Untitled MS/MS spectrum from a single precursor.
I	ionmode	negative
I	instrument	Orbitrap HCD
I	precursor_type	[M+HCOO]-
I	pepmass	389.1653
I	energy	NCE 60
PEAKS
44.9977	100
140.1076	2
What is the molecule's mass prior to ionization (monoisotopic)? 344.1671
Precursor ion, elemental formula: C19H25N4O3S-
Determine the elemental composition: C18H24N4OS
How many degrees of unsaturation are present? 9
In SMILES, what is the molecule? CC(C)(C)NC(=O)C1CCN(c2ncnc3sc4c(c23)CCC4)C1
